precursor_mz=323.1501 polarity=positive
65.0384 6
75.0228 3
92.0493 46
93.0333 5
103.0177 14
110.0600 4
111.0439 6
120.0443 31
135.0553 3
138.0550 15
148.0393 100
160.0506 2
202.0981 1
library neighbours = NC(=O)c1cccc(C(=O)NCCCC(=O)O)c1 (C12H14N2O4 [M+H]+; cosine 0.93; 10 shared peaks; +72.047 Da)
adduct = [M+H]+
neutral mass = 322.1430
candidate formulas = C18H18N4O2 (-0.5 ppm), C18H26OS2 (+1.0 ppm), C11H18N10S (-2.6 ppm), C11H15FN10O (+4.3 ppm); 21 CHNOPSFCl formulas within 5 ppm
formula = C18H18N4O2
class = Organoheterocyclic compounds > Benzimidazoles
smiles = CCCn1c(NC(=O)c2cccc(C(N)=O)c2)nc2ccccc21
name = Takinib
instrument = Orbitrap ID-X
collision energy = 60% (normalized)
